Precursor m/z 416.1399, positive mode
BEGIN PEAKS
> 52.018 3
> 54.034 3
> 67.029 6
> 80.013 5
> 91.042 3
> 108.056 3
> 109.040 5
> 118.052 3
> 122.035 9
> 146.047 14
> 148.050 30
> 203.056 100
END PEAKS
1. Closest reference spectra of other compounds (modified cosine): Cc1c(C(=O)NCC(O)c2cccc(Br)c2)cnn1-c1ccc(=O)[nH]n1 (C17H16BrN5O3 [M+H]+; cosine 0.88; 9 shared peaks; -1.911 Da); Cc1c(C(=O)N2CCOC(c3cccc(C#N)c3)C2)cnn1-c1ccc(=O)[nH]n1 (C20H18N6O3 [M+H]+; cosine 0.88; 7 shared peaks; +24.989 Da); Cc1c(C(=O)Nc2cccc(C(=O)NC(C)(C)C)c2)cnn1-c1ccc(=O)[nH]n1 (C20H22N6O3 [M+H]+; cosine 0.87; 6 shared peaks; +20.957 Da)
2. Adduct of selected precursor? [M+H]+
3. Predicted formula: C19H21N5O4S
4. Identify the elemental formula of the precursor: C19H22N5O4S+
5. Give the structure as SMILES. CCC(CS(=O)(=O)c1ccccc1)NC(=O)c1cnn(-c2ccc(=O)[nH]n2)c1C
6. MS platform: Orbitrap ID-X, MSn scans merged into one pseudo-MS2
7. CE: merged NCE 20/30/40/60
